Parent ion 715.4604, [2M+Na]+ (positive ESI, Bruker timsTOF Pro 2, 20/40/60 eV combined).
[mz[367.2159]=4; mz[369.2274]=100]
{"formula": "C19H30N4O2"}
